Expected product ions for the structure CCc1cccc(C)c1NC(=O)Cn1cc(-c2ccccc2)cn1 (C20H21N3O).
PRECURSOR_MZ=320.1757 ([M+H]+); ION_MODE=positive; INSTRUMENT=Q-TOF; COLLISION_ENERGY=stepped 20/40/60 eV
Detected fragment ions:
>30%: m/z 157.077,320.177,103.055,130.066
5-30%: m/z 148.113,77.039,128.062
<5%: m/z 133.089,127.055,117.058
